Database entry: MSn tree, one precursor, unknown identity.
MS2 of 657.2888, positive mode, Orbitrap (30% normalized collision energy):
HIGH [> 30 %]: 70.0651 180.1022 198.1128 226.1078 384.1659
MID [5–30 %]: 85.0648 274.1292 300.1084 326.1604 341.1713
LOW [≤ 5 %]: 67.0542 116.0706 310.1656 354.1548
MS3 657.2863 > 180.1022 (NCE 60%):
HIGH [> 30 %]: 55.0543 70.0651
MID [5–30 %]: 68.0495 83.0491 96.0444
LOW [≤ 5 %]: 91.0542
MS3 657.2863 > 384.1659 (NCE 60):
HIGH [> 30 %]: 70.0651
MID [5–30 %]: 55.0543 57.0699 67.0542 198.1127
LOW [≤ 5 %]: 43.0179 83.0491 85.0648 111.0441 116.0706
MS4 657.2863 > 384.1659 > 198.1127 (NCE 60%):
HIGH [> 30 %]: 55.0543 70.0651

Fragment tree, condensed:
C30H45N2O14+ -(C20H31NO12)-> C10H14NO2+
C30H45N2O14+ -(C12H19NO6)-> C18H26NO8+ -(C8H10O5)-> C10H16NO3+
adduct: [M+H]+
formula: C30H44N2O14
name: amyloid P-IN-1
smiles: O=C(OCOC(=O)C1CCCN1C(=O)CCCCC(=O)N1CCCC1C(=O)OCOC(=O)OC1CCOCC1)OC1CCOCC1
